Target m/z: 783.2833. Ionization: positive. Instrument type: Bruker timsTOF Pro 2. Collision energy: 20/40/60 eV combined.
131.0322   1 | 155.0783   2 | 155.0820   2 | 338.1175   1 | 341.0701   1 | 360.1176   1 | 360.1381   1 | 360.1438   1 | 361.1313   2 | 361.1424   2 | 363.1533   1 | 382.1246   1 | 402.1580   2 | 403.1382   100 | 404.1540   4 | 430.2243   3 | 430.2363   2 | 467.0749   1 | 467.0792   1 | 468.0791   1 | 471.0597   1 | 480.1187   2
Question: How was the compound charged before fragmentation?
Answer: [2M+Na]+
Question: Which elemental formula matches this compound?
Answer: C20H20N4O4
Question: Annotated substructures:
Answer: amide; methoxy; benzene ring
Question: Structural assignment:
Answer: COc1ccc(NC(C)=O)cc1NC(=O)Cc1nn(C)c(=O)c2ccccc12
